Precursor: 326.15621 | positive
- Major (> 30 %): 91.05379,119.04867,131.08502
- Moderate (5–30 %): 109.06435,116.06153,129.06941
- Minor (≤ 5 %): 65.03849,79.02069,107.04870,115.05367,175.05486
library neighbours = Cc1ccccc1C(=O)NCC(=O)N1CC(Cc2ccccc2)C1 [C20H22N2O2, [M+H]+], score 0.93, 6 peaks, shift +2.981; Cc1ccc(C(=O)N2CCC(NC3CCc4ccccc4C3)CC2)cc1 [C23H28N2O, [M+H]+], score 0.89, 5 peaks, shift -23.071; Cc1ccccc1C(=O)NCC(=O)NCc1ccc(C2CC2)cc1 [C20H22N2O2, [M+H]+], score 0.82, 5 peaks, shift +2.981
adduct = [M+H]+
neutral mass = 325.1500
formula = C20H23NOS
fragments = 131.08502 C10H11+, 129.06941 C10H9+, 119.04867 C8H7O+, 116.06153 C9H8+, 91.05379 C7H7+
diagnostic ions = 91.05379 = benzyl/tropylium
smiles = Cc1ccccc1C(=O)N1CCSC(c2ccccc2C)CC1
instrument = Orbitrap ID-X
collision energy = NCE 60%
